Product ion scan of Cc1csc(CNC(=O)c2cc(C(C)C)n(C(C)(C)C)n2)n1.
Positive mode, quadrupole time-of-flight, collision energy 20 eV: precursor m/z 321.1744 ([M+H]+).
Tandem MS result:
265.1125(100) "C12H17N4OS+"
321.1748(18) "C16H25N4OS+"
112.0224(12) "C5H6NS+"
248.0850(6) "C12H14N3OS+"
247.1014(5) "C12H15N4S+"
137.0718(3) "C7H9N2O+"
